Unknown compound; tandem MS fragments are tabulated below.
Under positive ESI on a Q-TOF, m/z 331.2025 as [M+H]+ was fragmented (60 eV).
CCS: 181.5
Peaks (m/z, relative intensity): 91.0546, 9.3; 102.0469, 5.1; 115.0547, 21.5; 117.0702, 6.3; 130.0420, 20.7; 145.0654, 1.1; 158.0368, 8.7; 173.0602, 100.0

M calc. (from [M+H]+): 331.2025 - 1.0073 = 330.1952 Da
The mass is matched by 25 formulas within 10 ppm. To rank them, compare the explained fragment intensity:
C19H26N2O3 +2.7 ppm, 100%
C14H27ClN6O +5.3 ppm, 80%
C9H24F2N8O3 +3.9 ppm, 59%
C10H28FN6O3P +2.3 ppm, 58%
C24H26O -9.5 ppm, 37%
Fragment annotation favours C19H26N2O3, with a +2.7 ppm error and RDBE of 8.
Fragment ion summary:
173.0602 C11H9O2+, loss of C8H18N2O
158.0368 C10H6O2+, loss of C9H21N2O
130.0420 C9H6O+, loss of C10H21N2O2
117.0702 C9H9+, loss of C10H18N2O3
115.0547 C9H7+, loss of C10H20N2O3
102.0469 C8H6+, loss of C11H21N2O3
91.0546 C7H7+, loss of C12H20N2O3; benzyl/tropylium
Portions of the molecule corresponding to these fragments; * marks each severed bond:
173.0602 *C(=O)c1coc2ccc(CC)cc12
158.0368 *Cc1ccc2occ(C(*)=O)c2c1
130.0420 *Cc1ccc2occ(*)c2c1
The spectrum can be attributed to 3-[(dimethylamino)methyl]-1-(5-ethyl-1-benzofuran-3-carbonyl)piperidin-3-ol, C19H26N2O3, CCc1ccc2occ(C(=O)N3CCCC(O)(CN(C)C)C3)c2c1.
